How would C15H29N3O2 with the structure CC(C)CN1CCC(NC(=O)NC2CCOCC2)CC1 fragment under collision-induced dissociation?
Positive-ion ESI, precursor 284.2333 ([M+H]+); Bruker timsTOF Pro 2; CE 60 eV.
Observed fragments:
84.0812 999 C5H10N+
110.0968 578 C7H12N+
140.1437 573 C9H18N+
98.0970 328 C6H12N+
125.1202 170 C8H15N+
82.0657 153 C5H8N+
86.0973 120 C5H12N+
67.0546 58 C5H7+
138.1279 50 C9H16N+
70.0651 47 C4H8N+
127.0872 42 C6H11N2O+
124.1124 35 C8H14N+
96.0803 33 C6H10N+
99.0556 28 C4H7N2O+
65.0390 25 C5H5+
69.0576 21 C4H7N+
